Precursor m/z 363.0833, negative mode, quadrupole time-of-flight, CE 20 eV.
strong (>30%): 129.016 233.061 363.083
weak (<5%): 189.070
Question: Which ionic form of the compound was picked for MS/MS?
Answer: [M-H]-
Question: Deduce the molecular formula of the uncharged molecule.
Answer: C14H18F2N2O5S
Question: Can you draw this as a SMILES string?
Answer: C(CNS(=O)(=O)N1CCC(C(=O)O)CC1)Oc1ccc(F)cc1F
